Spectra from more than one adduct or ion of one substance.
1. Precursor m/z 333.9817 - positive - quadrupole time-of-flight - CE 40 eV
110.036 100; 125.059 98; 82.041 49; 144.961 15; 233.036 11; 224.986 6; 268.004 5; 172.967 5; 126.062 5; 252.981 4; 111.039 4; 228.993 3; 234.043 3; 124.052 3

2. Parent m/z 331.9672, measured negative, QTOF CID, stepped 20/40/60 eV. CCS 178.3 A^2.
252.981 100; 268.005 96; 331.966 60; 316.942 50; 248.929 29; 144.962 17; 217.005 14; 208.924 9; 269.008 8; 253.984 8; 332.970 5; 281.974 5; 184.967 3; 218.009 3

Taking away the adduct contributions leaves 332.9744 from 333.9817 as [M+H]+; 332.9745 from 331.9672 as [M-H]-.
{"formula": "C11H9Cl2N3O3S", "fragments": "from the [M+H]+ precursor, 252.981 C10H6ClN2O2S+, 144.961 C6H3Cl2+, 124.052 C5H6N3O+, 110.036 C4H4N3O+, 82.041 C3H4N3+", "smiles": "Clc1c(Cl)cccc1S(=O)(=O)Nc1ncc(OC)cn1"}
